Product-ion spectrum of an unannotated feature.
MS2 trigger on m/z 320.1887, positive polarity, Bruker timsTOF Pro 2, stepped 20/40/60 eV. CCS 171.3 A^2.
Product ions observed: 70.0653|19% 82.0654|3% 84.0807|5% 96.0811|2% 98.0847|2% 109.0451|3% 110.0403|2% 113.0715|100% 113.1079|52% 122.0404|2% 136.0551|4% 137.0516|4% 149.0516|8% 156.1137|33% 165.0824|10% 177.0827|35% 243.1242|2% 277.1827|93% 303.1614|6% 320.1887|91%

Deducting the [M+H]+ adduct from the precursor gives 320.1887 - 1.0073 = 319.1814 Da.
Elemental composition C16H22FN5O (+1.8 ppm, RDBE 8), picked from 17 formulas within 10 ppm.
My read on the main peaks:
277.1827 C15H22FN4+, loss of isocyanic acid (CHNO)
177.0827 C10H10FN2+, loss of C6H13N3O
165.0824 C9H10FN2+, loss of C7H13N3O
156.1137 C7H14N3O+, loss of C9H9FN2
113.1079 C6H13N2+, loss of C10H10FN3O
113.0715 C5H9N2O+, loss of C11H14FN3
70.0653 C4H8N+, loss of C12H15FN4O
Structural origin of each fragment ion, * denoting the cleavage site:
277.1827 *N1CCCN(Cc2nc3cc(F)ccc3n2CC)CC1
177.0827 *Cc1nc2cc(F)ccc2n1CC
165.0824 *c1nc2cc(F)ccc2n1CC
156.1137 *CN1CCCN(C(N)=O)CC1
Our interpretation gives 4-[(1-ethyl-5-fluoro-1H-1,3-benzodiazol-2-yl)methyl]-1,4-diazepane-1-carboxamide (C16H22FN5O): c1(CN2CCCN(C(N)=O)CC2)nc2cc(F)ccc2n1CC
